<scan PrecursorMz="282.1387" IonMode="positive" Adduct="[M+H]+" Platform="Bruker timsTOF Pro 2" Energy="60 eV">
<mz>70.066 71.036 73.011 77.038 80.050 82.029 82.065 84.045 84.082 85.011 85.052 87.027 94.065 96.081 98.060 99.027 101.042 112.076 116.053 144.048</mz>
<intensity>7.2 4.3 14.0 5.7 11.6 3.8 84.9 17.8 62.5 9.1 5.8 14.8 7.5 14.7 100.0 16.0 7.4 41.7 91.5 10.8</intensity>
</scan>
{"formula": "C12H19N5OS", "smiles": "O=C1NCCCCC1Sc1nnnn1C1CCCC1"}
